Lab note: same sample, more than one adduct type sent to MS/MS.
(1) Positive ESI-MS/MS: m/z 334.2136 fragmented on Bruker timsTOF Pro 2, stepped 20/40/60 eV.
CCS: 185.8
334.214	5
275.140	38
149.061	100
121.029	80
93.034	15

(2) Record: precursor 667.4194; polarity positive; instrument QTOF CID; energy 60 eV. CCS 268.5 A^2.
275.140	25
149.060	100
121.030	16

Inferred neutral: 333.2063 from 334.2136 as [M+H]+, 333.2061 from 667.4194 as [2M+H]+
{"formula": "C18H27N3O3", "fragments": "from the [M+H]+ precursor, 275.140 C15H19N2O3+; 149.061 C9H9O2+; 121.029 C7H5O2+; 93.034 C6H5O+", "smiles": "CCOc1ccc(C(=O)N2CCC(NC(=O)N(C)CC)CC2)cc1"}
